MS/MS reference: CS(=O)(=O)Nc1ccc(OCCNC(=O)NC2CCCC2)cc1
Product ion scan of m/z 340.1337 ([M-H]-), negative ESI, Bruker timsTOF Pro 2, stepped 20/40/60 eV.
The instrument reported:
| m/z | rel. int. | ion |
|---|---|---|
| 340.1333 | 100 | C15H22N3O4S- |
| 185.0153 | 83 | C7H7NO3S- |
| 78.9862 | 24 | CH3O2S- |
| 169.9918 | 5 | C6H4NO3S- |
| 106.0297 | 4 | C6H4NO- |
